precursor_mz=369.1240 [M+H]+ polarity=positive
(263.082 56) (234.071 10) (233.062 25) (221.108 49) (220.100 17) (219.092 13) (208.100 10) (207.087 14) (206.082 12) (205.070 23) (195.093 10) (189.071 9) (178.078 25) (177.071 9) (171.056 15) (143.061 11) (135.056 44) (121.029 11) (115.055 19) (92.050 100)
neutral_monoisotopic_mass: 368.1161
Formulas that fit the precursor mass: C23H16N2O3 (+1.7 ppm), C9H22F2N4O7S (-2.7 ppm), C17H21ClN2O5 (+7.7 ppm), C12H22ClFN6O2S (-8.2 ppm); 120 CHNOPSFCl formulas within 10 ppm
Candidate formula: C23H16N2O3
Annotate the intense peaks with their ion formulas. 263.082 C16H11N2O2+, 233.062 C16H9O2+, 221.108 C15H13N2+, 135.056 C7H7N2O+, 92.050 C6H6N+
Give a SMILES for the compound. Cc1ccc(N2C(=O)c3oc4ccccc4c(=O)c3C2c2ccccc2)nc1
MS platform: Bruker timsTOF Pro 2
CE: 60 eV
Collision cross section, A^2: 186.7
